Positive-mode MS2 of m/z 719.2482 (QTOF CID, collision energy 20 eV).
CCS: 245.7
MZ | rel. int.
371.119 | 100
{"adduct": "[2M+Na]+", "formula": "C18H18F2N2O3"}
